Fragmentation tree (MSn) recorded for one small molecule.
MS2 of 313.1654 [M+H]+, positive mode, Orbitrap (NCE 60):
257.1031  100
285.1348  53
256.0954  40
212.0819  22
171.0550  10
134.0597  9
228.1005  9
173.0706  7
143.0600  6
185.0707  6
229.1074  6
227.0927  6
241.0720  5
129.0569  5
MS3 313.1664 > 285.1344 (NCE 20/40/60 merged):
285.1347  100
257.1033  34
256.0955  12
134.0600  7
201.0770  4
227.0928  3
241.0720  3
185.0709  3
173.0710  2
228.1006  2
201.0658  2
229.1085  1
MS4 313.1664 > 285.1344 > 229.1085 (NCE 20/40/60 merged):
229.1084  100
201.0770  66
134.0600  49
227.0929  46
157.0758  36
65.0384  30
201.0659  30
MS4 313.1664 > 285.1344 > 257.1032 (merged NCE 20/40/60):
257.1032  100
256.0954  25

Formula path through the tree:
C17H21N4O2+ -(C2H4)-> C15H17N4O2+ -(C3H4O)-> C12H13N4O+
C17H21N4O2+ -(C2H4)-> C15H17N4O2+ -(C2H4)-> C13H13N4O2+
formula	C17H20N4O2
smiles	CCOc1ccc(-n2nc3c(OCC)nnc(C)c3c2C)cc1
name	7-ethoxy-2-(4-ethoxyphenyl)-3,4-dimethyl-2H-pyrazolo[3,4-d]pyridazine
